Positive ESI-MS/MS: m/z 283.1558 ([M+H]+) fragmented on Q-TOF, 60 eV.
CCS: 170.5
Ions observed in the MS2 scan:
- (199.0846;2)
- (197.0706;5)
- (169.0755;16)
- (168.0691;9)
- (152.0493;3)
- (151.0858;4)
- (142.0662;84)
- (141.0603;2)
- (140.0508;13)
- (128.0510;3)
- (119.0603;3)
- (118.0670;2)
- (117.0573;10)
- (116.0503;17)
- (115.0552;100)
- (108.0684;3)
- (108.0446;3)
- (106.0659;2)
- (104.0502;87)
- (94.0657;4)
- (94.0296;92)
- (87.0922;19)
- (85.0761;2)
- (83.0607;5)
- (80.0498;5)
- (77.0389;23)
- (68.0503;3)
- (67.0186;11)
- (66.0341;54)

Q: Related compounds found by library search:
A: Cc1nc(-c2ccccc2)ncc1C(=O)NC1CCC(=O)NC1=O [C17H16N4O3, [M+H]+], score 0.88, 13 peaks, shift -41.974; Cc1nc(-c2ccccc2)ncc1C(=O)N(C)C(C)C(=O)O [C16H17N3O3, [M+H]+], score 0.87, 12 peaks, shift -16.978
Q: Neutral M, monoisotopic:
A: 282.1481
Q: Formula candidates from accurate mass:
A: C16H18N4O (+1.6 ppm), C16H26S2 (+3.3 ppm), C15H22O5 (+6.4 ppm); 18 CHNOPSFCl formulas within 10 ppm
Q: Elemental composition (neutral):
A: C16H18N4O
Q: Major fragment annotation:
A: 169.0755 C11H9N2+, 94.0296 C5H4NO+, 87.0922 C4H11N2+, 77.0389 C6H5+, 66.0341 C4H4N+
Q: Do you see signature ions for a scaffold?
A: 77.0389 = phenyl
Q: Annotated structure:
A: Cc1nc(-c2ccccc2)ncc1C(=O)N1CCNCC1
Q: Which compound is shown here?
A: 4-methyl-2-phenyl-5-(piperazine-1-carbonyl)pyrimidine
